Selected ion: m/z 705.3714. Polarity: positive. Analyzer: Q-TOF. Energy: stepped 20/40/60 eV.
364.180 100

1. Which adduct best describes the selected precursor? [2M+Na]+
2. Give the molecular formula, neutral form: C20H24FN3O
3. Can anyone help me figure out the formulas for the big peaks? 364.180 C20H24FN3NaO+
